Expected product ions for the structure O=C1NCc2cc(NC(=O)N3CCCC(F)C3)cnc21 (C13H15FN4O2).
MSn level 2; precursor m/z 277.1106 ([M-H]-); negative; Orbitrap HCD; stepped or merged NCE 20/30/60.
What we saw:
41.9981 / 225 (CNO-), 93.0453 / 47 (C5H5N2-), 119.0245 / 57 (C6H3N2O-), 146.0354 / 51 (C7H4N3O-), 148.0511 / 340 (C7H6N3O-), 174.0302 / 999 (C8H4N3O2-), 257.1037 / 994 (C13H13N4O2-), 277.1099 / 326 (C13H14FN4O2-)
